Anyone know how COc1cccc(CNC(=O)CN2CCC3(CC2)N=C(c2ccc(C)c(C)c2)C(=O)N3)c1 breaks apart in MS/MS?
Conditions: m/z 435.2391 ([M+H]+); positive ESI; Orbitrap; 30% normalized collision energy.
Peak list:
70.0649 ... 8 / 121.0646 ... 12 / 162.0914 ... 8 / 186.1277 ... 8 / 201.1386 ... 100 / 207.1128 ... 21 / 212.1072 ... 22 / 213.1383 ... 4 / 214.1226 ... 3 / 229.1336 ... 68 / 241.1337 ... 24 / 270.1605 ... 60 / 354.1807 ... 8 / 435.2392 ... 44
